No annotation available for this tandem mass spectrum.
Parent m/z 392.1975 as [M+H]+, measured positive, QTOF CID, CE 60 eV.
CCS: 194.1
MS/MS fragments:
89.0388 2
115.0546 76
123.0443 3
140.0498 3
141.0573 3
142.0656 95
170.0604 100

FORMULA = C23H25N3O3
SMILES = Cc1ccc2cccc(C(=O)N3CCC(NC(=O)c4cc(C)oc4C)CC3)c2n1
